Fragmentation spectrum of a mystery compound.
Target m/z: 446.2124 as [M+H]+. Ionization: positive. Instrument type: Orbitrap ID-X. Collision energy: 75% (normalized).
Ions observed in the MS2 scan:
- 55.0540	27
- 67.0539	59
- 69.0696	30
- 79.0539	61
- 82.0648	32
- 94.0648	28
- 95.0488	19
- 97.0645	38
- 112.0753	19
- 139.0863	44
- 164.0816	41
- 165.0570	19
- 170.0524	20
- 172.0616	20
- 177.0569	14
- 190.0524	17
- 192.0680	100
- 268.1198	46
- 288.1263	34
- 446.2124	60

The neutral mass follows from [M+H]+ as 446.2124 - 1.0073 = 445.2051 Da.
5 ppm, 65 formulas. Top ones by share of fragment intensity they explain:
C23H29ClFN5O +1.5 ppm, 100%
C22H29FN5O2P +1.9 ppm, 100%
C21H28FN7OS -2.0 ppm, 100%
C21H25F2N7O2 +3.0 ppm, 100%
Candidate C21H25F2N7O2 preferred (+3.0 ppm, RDBE 12); candidates such as C23H29ClFN5O achieve the same coverage only with more heteroatom kinds.
Going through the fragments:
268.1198 C14H14N5O+, loss of C7H12F2N2O
97.0645 C6H9O+, loss of C15H17F2N7O
95.0488 C6H7O+, loss of C15H19F2N7O
94.0648 C6H8N+, loss of C15H18F2N6O2
82.0648 C5H8N+, loss of C16H18F2N6O2
79.0539 C6H7+, loss of C15H19F2N7O2
69.0696 C5H9+, loss of C16H17F2N7O2
67.0539 C5H7+, loss of C16H19F2N7O2
55.0540 C4H7+, loss of C17H19F2N7O2
The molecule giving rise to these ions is Nc1cc(C(F)F)c(-c2nc(N3C4CCC3COC4)nc(N3C4CCC3COC4)n2)cn1 (C21H25F2N7O2).
